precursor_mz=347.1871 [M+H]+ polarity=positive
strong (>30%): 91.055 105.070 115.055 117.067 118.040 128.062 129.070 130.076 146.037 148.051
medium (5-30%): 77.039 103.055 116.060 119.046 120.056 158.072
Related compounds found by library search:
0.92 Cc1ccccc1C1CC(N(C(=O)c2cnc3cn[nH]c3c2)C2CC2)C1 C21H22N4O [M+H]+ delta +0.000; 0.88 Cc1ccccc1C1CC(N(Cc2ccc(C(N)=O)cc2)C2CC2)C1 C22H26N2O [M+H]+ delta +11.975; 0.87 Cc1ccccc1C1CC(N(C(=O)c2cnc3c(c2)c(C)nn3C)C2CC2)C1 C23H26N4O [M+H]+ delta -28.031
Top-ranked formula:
C21H22N4O
Peak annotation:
148.051 C7H6N3O+, 146.037 C7H4N3O+, 130.076 C10H10+, 129.070 C10H9+, 118.040 C6H4N3+, 115.055 C9H7+, 105.070 C8H9+, 91.055 C7H7+
m/z 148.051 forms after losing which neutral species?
C14H17N
List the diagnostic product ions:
91.055 = benzyl/tropylium, 77.039 = phenyl
SMILES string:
Cc1ccccc1C1CC(N(C(=O)c2cnc3[nH]ncc3c2)C2CC2)C1
Which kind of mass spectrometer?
Bruker timsTOF Pro 2
CE:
60 eV
Collision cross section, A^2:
191.4
